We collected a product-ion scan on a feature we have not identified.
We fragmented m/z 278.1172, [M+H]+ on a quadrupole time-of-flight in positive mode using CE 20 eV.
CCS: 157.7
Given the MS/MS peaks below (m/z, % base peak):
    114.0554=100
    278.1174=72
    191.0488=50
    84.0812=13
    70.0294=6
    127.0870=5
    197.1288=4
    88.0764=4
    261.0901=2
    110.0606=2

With [M+H]+ as the ion type, we get M = 278.1172 - 1.0073 = 277.1099.
formula_candidates=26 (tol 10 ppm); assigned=C10H19N3O4S; error=+1.1 ppm; rdbe=3
Interpretation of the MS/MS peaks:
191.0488 C6H11N2O3S+, loss of morpholine (C4H9NO)
127.0870 C6H11N2O+, loss of C4H9NO3S
114.0554 C5H8NO2+, loss of C5H12N2O2S
84.0812 C5H10N+, loss of C5H10N2O4S; tetrahydropyridinium (piperidine type)
70.0294 C3H4NO+, loss of C7H16N2O3S
Annotated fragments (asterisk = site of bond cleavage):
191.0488 *C(=O)N1CCCC(S(N)(=O)=O)C1
114.0554 *C(=O)N1CCOCC1
84.0812 *C1CCCN(*)C1
Top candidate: 1-(morpholine-4-carbonyl)piperidine-3-sulfonamide, C10H19N3O4S, SMILES NS(=O)(=O)C1CCCN(C(=O)N2CCOCC2)C1
